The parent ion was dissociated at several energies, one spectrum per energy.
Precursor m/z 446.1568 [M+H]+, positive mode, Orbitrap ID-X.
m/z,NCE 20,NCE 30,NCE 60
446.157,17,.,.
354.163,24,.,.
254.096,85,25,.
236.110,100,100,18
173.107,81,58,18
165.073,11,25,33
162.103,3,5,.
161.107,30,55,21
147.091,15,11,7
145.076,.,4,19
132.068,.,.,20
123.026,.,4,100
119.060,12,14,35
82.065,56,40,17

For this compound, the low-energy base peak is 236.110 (C13H18NOS+) and the high-energy base peak is 123.026 (C7H7S+).
Question: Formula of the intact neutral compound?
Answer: C22H27N3O3S2
Question: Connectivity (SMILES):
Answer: CC(C)Sc1ccc(CC(=O)NCCN2c3ccccc3N(C3CC3)S2(=O)=O)cc1
